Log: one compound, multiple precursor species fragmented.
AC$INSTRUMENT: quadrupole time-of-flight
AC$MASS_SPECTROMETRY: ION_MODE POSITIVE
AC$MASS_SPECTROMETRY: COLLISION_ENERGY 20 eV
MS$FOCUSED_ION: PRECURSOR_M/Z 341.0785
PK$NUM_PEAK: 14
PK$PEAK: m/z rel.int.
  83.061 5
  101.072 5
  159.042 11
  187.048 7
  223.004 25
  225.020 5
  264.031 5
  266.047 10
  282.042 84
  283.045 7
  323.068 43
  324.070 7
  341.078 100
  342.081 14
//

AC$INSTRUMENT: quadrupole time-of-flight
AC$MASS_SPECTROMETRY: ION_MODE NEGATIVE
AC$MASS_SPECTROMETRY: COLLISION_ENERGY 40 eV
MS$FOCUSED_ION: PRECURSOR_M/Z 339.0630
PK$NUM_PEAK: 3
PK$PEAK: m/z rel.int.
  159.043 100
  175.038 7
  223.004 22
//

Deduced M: 340.0712 from 341.0785 as [M+H]+; 340.0703 from 339.0630 as [M-H]-.
What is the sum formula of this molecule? C12H15F3N2O4S. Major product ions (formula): from the [M-H]- precursor, 223.004 C8H6F3O2S-; 159.043 C8H6F3-. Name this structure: 3-hydroxy-N-methyl-2-[2-methyl-4-(trifluoromethyl)benzenesulfonamido]propanamide. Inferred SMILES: c1cc(S(=O)(=O)NC(CO)C(=O)NC)c(C)cc1C(F)(F)F.
